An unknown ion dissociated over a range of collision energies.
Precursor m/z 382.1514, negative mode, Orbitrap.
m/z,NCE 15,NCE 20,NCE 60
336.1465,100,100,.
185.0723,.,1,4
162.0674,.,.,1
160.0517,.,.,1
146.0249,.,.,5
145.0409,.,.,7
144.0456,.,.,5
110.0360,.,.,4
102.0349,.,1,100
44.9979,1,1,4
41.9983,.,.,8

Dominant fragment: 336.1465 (C18H18N5O2-) at low energy, 102.0349 (C7H4N-) at high energy.
By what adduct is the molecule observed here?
[M+HCOO]-
Assign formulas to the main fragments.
336.1465 C18H18N5O2-, 102.0349 C7H4N-
What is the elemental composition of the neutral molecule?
C18H19N5O2
What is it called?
4-CYANO-N-[1-(3-ETHOXYPYRAZIN-2-YL)PYRROLIDIN-3-YL]BENZAMIDE
Propose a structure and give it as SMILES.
CCOc1nccnc1N1CCC(NC(=O)c2ccc(C#N)cc2)C1
